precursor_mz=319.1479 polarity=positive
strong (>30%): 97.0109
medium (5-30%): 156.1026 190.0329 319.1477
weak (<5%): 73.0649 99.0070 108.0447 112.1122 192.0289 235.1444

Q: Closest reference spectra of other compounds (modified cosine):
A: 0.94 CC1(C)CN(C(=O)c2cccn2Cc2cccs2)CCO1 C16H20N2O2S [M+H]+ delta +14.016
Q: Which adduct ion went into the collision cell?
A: [M+H]+
Q: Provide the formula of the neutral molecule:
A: C17H22N2O2S
Q: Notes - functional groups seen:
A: amide, morpholine, thiophene
Q: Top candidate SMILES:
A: CC1CN(C(=O)c2cccn2Cc2cccs2)CC(C)(C)O1
Q: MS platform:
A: Bruker timsTOF Pro 2
Q: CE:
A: stepped 20/40/60 eV
Q: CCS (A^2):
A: 173.1
